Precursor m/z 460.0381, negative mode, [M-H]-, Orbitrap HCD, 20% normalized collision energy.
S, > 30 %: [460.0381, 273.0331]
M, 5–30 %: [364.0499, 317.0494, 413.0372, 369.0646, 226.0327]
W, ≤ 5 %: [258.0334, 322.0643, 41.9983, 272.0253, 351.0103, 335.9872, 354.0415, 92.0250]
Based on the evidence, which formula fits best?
C18H15N5O6S2
Give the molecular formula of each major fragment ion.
413.0372 C18H13N4O4S2-, 41.9983 CNO-
Does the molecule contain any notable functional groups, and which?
amide, methoxy, nitro, sulfonamide, benzene ring, thiophene
Annotation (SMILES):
COc1nccnc1NS(=O)(=O)c1ccc(NC(=O)C=Cc2ccc([N+](=O)[O-])s2)cc1
Annotated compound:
Necrosulfonamide
